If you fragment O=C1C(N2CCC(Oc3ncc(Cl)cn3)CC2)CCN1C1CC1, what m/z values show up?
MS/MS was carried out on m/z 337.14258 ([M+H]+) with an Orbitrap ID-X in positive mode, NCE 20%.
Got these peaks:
dominant: [207.14937 [C12H19N2O+]]
intermediate: [110.09607 [C7H12N+], 153.10205 [C8H13N2O+]]
minor: [337.14435]
